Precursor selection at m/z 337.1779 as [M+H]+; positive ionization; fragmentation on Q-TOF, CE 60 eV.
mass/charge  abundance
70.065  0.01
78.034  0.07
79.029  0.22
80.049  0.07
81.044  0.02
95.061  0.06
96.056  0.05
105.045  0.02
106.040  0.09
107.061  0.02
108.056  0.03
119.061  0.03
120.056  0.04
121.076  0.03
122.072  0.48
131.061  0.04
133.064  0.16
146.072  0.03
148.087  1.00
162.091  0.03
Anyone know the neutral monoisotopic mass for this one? 336.1699
Calculated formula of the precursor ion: C18H21N6O+
Label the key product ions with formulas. 148.087 C8H10N3+, 131.061 C8H7N2+, 122.072 C6H8N3+, 120.056 C6H6N3+, 119.061 C7H7N2+, 106.040 C5H4N3+, 96.056 C4H6N3+, 79.029 C4H3N2+
Q: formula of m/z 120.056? C6H6N3+
Loss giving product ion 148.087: C10H11N3O
Elemental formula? C18H20N6O
RDB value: 12
Functional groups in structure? tertiary amine, benzene ring, piperazine, pyrimidine
Candidate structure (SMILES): c1ccnc(N2CCN(C(C)c3nc(-c4ccccc4)no3)CC2)n1
